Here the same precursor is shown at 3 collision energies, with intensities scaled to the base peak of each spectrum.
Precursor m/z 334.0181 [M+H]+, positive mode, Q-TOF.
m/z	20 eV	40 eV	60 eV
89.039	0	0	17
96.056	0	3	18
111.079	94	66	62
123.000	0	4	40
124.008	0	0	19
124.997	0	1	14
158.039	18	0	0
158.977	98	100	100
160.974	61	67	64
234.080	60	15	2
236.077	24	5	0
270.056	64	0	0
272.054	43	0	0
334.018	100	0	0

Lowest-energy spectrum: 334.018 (C12H14Cl2N3O2S+) on top. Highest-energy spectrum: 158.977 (C7H5Cl2+) on top.
MS2 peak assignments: 158.977 C7H5Cl2+; 158.039 C5H8N3OS+; 124.008 C7H5Cl+; 123.000 C7H4Cl+; 96.056 C4H6N3+; 89.039 C7H5+
Which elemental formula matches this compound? C12H13Cl2N3O2S
What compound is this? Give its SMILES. c1(CS(=O)(=O)Cc2n[nH]c(CC)n2)c(Cl)cccc1Cl
